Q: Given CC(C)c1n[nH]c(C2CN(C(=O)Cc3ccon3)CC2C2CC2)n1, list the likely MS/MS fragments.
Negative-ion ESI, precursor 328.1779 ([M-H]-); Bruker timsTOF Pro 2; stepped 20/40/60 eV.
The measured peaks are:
strong (>30%): 219.162 [C12H19N4-]
medium (5-30%): 160.088 [C9H10N3-] 176.119 [C10H14N3-] 328.177 [C17H22N5O2-]
weak (<5%): 174.104 [C10H12N3-] 217.147 [C12H17N4-]
